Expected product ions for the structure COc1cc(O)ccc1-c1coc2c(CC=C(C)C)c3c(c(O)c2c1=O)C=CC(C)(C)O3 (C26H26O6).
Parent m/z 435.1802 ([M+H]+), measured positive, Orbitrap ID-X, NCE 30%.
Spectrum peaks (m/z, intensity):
- INTENSE, >30%: 379.118
- MODERATE, 5-30%: 231.066, 361.108, 435.181
- FAINT, <5%: 213.055
